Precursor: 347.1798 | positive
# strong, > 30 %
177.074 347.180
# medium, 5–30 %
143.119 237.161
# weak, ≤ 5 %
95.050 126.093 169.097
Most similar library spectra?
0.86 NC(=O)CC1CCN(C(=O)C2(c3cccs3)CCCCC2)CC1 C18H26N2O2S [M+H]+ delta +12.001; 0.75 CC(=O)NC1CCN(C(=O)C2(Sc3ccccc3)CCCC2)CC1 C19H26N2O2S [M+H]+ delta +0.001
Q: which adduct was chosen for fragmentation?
[M+H]+
Formulas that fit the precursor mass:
C19H26N2O2S (+3.0 ppm), C14H27ClN6S (+5.4 ppm), C21H24F2O2 (-5.5 ppm), C14H26F4N2OS (+6.7 ppm), C19H23FN2O3 (+9.4 ppm); 54 CHNOPSFCl formulas within 10 ppm
Give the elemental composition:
C19H26N2O2S
Q: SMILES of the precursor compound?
CC(=O)N1CCC(NC(=O)C2(Sc3ccccc3)CCCC2)CC1
What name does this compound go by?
N-(1-acetylpiperidin-4-yl)-1-(phenylsulfanyl)cyclopentane-1-carboxamide
MS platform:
Bruker timsTOF Pro 2
Collision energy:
20 eV
CCS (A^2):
179.4
